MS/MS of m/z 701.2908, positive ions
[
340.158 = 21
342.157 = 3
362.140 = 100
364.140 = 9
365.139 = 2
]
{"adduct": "[2M+Na]+", "formula": "C17H25NO4S", "instrument": "Bruker timsTOF Pro 2", "collision_energy": "40 eV", "ccs": "270.6"}
